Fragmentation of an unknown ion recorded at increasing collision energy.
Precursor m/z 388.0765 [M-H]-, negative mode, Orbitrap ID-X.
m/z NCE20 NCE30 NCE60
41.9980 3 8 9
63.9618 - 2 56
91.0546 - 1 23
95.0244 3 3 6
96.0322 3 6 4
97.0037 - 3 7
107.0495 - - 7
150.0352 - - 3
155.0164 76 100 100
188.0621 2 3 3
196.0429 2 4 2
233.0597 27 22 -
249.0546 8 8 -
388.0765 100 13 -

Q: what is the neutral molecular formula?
C18H16FN3O4S
Predicted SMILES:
Cc1ccc(S(=O)(=O)n2ccn(CC(=O)Nc3cccc(F)c3)c2=O)cc1
